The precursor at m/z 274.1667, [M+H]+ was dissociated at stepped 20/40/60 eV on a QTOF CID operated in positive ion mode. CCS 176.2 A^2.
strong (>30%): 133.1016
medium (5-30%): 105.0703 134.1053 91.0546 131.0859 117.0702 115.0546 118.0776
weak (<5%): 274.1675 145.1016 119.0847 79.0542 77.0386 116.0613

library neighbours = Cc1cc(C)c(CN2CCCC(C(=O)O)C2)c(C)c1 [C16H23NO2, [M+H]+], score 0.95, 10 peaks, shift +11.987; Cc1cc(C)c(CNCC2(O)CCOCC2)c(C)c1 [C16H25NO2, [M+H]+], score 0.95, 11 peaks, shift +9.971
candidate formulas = C14H19N5O (+1.7 ppm), C11H20FN5O2 (-2.5 ppm), C13H23NO5 (+6.6 ppm), C8H21F2N5O3 (-6.7 ppm); 9 CHNOPSFCl formulas within 10 ppm
formula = C14H19N5O
fragments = 133.1016 C10H13+, 131.0859 C10H11+, 118.0776 C9H10+, 117.0702 C9H9+, 115.0546 C9H7+, 105.0703 C8H9+, 91.0546 C7H7+
diagnostic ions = 91.0546 = benzyl/tropylium, 77.0386 = phenyl
smiles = Cc1ccc(C(C)NC(=O)Cn2nnnc2C)cc1C
